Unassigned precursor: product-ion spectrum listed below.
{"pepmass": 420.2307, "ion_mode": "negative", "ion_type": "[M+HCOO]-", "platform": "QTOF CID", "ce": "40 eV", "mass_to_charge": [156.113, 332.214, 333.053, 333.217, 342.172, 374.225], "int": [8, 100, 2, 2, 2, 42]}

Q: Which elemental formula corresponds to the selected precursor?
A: C22H31FN3O4-
Q: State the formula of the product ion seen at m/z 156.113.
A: C7H14N3O-
Q: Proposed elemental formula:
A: C21H30FN3O2
Q: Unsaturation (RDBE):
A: 8
Q: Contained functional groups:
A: amide; tertiary amine; benzene ring; piperidine; aryl fluoride
Q: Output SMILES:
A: CC(=O)N1CCC(NC(=O)CN2CCCC(c3ccc(F)cc3)CC2)CC1
Q: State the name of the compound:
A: N-(1-acetylpiperidin-4-yl)-2-[4-(4-fluorophenyl)azepan-1-yl]acetamide
